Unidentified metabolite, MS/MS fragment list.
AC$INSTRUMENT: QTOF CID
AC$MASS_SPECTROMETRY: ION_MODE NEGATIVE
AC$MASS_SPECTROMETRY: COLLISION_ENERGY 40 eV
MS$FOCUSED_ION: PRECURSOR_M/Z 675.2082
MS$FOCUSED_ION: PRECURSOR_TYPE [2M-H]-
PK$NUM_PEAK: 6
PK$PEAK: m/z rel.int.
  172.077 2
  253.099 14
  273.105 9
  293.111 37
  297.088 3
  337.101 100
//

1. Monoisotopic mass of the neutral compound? 338.1078
2. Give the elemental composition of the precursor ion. C32H31F4N4O8-
3. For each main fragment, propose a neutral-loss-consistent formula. 337.101 C16H15F2N2O4-, 293.111 C15H15F2N2O2-, 253.099 C15H13N2O2-
4. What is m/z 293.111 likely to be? C15H15F2N2O2-
5. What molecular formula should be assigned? C16H16F2N2O4
6. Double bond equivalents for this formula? 9
7. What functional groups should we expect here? carboxylic acid; amide; methoxy; benzene ring; pyridine
8. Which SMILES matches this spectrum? COc1ccc2cc(C(=O)NC(CC(F)F)C(=O)O)c(C)nc2c1
9. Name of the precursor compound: 4,4-difluoro-2-[(7-methoxy-2-methylquinolin-3-yl)formamido]butanoic acid
